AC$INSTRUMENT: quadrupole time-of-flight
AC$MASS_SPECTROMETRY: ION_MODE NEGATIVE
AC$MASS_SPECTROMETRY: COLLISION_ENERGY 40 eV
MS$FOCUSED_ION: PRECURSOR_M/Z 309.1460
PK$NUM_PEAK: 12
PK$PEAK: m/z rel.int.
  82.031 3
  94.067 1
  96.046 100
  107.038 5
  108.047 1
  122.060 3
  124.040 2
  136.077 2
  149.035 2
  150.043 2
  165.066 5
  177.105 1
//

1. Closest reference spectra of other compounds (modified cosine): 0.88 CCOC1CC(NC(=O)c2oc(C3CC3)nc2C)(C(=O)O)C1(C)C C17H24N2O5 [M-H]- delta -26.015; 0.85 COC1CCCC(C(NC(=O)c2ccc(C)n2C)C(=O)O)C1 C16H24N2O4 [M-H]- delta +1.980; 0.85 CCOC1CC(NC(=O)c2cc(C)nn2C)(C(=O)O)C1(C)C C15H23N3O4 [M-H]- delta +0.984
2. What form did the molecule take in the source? [M-H]-
3. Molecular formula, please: C15H22N2O5
4. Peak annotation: 165.066 C8H9N2O2-; 107.038 C6H5NO-; 96.046 C5H6NO-
5. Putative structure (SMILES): CCOC1CC(NC(=O)c2oc(C)nc2C)(C(=O)O)C1(C)C
